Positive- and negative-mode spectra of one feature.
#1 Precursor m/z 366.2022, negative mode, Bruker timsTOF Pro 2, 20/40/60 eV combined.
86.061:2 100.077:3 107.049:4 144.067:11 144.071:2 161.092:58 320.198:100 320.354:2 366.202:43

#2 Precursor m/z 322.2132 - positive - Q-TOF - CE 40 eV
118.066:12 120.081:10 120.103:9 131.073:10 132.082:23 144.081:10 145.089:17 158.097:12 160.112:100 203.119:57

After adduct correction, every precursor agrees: 321.2040 from 366.2022 as [M+HCOO]-; 321.2059 from 322.2132 as [M+H]+.
Q: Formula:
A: C17H27N3O3
Q: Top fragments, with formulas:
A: from the [M+H]+ precursor, 203.119 C12H15N2O+, 160.112 C11H14N+, 145.089 C10H11N+, 132.082 C9H10N+, 118.066 C8H8N+
Q: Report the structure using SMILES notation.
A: COCCC(CO)NC(=O)NCC1CCN(C)c2ccccc21
